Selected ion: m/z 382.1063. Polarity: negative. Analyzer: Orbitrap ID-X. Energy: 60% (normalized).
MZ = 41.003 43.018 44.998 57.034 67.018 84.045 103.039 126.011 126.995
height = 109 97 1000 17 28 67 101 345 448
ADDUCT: [M+HCOO]-
NEUTRAL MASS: 337.1081
CANDIDATE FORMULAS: C17H20ClNO4 (0.0 ppm), C19H11N7 (+1.5 ppm), C10H20ClN7O2S (-2.0 ppm), C15H16FN3O5 (+2.1 ppm); 34 CHNOPSFCl formulas within 5 ppm
FORMULA: C17H20ClNO4
FRAGMENTS: 84.045 C4H6NO-, 43.018 C2H3O-, 41.003 C2HO-
SMILES: CC(C)(Oc1ccc(Cl)cc1)C(=O)NCCC(O)c1ccco1
